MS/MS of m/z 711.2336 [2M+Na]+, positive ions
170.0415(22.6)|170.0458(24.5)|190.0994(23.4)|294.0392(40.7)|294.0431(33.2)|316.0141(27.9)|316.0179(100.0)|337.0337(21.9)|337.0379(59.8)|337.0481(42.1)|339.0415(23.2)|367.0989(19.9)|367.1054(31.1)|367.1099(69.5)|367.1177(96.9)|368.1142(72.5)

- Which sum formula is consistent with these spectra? C15H24N2O3S2
- Proposed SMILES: C(CC)(CC)NC(=O)C1CCN(S(=O)(=O)c2cccs2)CC1
- Which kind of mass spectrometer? Bruker timsTOF Pro 2
- Which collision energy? 60 eV
- Collision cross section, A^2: 258.1
